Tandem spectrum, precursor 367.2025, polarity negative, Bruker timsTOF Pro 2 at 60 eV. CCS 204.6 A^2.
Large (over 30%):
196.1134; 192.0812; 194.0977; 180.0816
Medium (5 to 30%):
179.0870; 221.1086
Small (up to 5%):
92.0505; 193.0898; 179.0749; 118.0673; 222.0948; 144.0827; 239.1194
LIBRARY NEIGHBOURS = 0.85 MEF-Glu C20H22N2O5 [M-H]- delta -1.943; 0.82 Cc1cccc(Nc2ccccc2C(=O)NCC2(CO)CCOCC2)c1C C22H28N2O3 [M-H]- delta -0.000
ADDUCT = [M-H]-
CANDIDATE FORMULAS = C22H28N2O3 (-0.6 ppm), C13H30FN6O3P (-0.9 ppm), C22H31ClF2 (+4.2 ppm), C23H26F2N2 (+9.2 ppm); 47 CHNOPSFCl formulas within 10 ppm
FORMULA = C22H28N2O3
GROUPS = amide; alcohol; aniline nitrogen; benzene ring
SMILES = Cc1cccc(Nc2ccccc2C(=O)NCC2(CCO)CCOC2)c1C
NAME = 2-[(2,3-dimethylphenyl)amino]-N-{[3-(2-hydroxyethyl)oxolan-3-yl]methyl}benzamide
